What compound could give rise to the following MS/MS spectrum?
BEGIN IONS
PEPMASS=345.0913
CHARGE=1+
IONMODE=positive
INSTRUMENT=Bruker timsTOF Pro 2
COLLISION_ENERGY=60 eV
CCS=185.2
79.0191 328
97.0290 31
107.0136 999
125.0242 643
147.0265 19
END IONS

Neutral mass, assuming [M+H]+: 345.0913 - 1.0073 = 344.0840 Da.
10 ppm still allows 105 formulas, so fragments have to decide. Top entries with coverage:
C13H19ClF2O6 +0.6 ppm, 100%
C14H14F6O3 -2.0 ppm, 100%
C17H16N2O4S +2.7 ppm, 100%
The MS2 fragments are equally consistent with C17H16N2O4S and with C14H14F6O3; C17H16N2O4S is the formula (+2.7 ppm, RDBE 11).
Subformula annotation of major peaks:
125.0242 C6H5O3+, loss of C11H12N2OS
107.0136 C6H3O2+, loss of C11H14N2O2S
97.0290 C5H5O2+, loss of C12H12N2O2S
79.0191 C5H3O+, loss of C12H14N2O3S
What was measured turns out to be CC1CCc2c(sc3ncn(Cc4cc(C(=O)O)co4)c(=O)c23)C1, i.e. C17H16N2O4S.
